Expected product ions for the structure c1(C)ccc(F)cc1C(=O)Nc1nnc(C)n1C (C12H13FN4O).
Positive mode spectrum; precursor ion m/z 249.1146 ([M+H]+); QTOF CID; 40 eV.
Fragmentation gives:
83.0292	9
109.0451	100
137.0401	47
